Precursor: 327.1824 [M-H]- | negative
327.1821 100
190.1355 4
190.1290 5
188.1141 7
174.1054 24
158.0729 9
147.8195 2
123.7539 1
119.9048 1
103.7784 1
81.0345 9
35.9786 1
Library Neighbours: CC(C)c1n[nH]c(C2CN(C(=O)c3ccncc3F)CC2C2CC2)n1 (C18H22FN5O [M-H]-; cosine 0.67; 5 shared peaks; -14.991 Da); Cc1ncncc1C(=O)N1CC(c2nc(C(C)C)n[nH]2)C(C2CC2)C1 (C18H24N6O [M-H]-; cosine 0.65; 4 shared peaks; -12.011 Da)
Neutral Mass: 328.1899
Candidate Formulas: C18H24N4O2 (-0.8 ppm), C11H24N10S (-2.9 ppm), C11H29N4O5P (+6.5 ppm), C16H23F3N4 (+6.7 ppm), C12H26F2N4O4 (-7.7 ppm); 29 CHNOPSFCl formulas within 10 ppm
Formula: C18H24N4O2
Fragments: 190.1355 C11H16N3-; 174.1054 C10H12N3-; 158.0729 C9H8N3-; 81.0345 C5H5O-
Smiles: Cc1cocc1C(=O)N1CC(c2nc(C(C)C)n[nH]2)C(C2CC2)C1
Instrument: Bruker timsTOF Pro 2
Collision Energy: 20/40/60 eV combined
Ccs: 196.0
